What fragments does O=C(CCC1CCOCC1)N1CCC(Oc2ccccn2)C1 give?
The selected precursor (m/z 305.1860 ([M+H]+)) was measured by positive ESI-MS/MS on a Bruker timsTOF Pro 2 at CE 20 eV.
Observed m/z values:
# DOMINANT
70.0657 [C4H8N+]; 210.1493 [C12H20NO2+]; 305.1865 [C17H25N2O3+]
# INTERMEDIATE
96.0449 [C5H6NO+]; 148.0763 [C9H10NO+]; 165.1028 [C9H13N2O+]; 192.1392 [C12H18NO+]
# MINOR
141.0916 [C8H13O2+]
CCS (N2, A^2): 167.6
